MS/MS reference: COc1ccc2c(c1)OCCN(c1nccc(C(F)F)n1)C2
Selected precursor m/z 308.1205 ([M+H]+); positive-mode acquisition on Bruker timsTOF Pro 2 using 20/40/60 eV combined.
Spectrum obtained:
# MZ|RA
172.069|100.0
151.055|14.4
308.121|13.3
152.062|8.1
111.036|4.8
146.053|4.2
163.076|3.8
137.060|3.5
99.036|3.5
125.051|3.4
84.025|3.4
Collision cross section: 167.4
